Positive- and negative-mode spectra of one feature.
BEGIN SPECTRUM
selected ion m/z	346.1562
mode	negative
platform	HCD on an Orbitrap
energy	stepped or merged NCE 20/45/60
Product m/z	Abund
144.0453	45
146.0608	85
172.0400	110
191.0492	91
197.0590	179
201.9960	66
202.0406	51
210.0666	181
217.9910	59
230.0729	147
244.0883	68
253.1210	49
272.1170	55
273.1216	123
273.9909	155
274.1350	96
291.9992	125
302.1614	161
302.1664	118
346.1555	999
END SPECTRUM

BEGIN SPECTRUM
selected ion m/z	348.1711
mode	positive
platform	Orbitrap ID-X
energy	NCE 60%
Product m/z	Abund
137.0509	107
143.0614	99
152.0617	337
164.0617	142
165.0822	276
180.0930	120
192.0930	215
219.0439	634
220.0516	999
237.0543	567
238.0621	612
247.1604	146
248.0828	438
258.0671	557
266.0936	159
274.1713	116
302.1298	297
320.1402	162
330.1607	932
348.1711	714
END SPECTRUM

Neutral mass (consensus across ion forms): 347.1635 from 346.1562 as [M-H]-; 347.1638 from 348.1711 as [M+H]+
{"formula": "C18H22FN3O3", "fragments": "from the [M-H]- precursor, 302.1664 C17H21FN3O-, 272.1170 C15H16N2O3-, 210.0666 C12H8N3O-, 197.0590 C11H7N3O-", "smiles": "CCn1cc(C(=O)O)c(=O)c2c(N)c(F)c(NC3CCCCC3)cc21"}
